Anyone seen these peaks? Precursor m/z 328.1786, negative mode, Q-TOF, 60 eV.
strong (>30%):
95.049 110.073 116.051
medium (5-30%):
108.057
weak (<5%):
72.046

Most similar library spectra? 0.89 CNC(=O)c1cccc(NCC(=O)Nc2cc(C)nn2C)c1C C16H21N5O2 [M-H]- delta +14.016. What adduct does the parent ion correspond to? [M-H]-. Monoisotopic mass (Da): 329.1852. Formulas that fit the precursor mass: C11H29Cl2N7 (-0.8 ppm), C17H23N5O2 (+2.1 ppm), C9H27N7O4S (+4.1 ppm); 26 CHNOPSFCl formulas within 10 ppm. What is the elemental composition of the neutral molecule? C17H23N5O2. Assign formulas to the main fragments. 116.051 C8H6N-; 110.073 C5H8N3-; 108.057 C5H6N3-; 72.046 C3H6NO-. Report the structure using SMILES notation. CC(=O)N(C)Cc1ccccc1NCC(=O)Nc1cc(C)nn1C.
